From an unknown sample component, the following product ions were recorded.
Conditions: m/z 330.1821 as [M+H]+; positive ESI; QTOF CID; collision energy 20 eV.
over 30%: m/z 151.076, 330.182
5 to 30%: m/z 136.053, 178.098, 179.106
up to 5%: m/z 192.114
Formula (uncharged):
C18H23N3O3
SMILES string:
COc1cccc(CNc2ccc(N3CCOCC3)cn2)c1OC
